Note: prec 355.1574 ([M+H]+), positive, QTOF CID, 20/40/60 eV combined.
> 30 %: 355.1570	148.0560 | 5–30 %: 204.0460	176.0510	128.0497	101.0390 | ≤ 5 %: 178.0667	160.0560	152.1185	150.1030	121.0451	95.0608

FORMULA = C19H19FN4O2
SMILES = Cc1cc(F)c2nc(O)cc(C(=O)N3CCC(c4ccn[nH]4)CC3)c2c1
